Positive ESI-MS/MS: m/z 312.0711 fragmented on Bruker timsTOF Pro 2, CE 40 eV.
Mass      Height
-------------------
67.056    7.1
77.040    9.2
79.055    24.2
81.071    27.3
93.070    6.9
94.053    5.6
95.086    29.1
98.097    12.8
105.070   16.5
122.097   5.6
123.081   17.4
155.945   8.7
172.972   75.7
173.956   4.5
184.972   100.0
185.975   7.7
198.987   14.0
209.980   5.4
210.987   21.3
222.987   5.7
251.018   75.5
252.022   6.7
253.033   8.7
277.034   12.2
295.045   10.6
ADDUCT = [M+H]+
NEUTRAL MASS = 311.0633
PRECURSOR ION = C13H19BrN3O+
FRAGMENTS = 251.018 C11H12BrN2+; 184.972 C6H6BrN2+; 172.972 C5H6BrN2+
FORMULA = C13H18BrN3O
RDBE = 6
GROUPS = amide; aniline nitrogen; pyridine; aryl bromide
NAME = 2-[1-(3-bromopyridin-2-yl)azepan-4-yl]acetamide
SMILES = NC(=O)CC1CCCN(c2ncccc2Br)CC1
